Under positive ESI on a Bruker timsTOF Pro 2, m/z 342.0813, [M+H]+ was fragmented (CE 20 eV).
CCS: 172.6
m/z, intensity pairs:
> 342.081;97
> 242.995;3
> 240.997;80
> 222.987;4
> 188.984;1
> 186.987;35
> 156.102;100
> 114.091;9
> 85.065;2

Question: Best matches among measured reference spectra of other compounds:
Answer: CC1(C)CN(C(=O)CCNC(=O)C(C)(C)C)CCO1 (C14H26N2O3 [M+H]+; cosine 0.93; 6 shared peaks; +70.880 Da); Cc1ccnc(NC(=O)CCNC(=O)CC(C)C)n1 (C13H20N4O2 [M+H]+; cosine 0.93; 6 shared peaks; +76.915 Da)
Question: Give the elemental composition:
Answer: C14H20BrN3O2
Question: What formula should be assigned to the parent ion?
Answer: C14H21BrN3O2+
Question: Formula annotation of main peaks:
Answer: 240.997 C9H10BrN2O+; 222.987 C9H8BrN2+; 186.987 C6H8BrN2+; 156.102 C8H14NO2+; 114.091 C6H12NO+
Question: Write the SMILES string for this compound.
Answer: Cc1nc(NC(=O)CCNC(=O)C(C)(C)C)ccc1Br
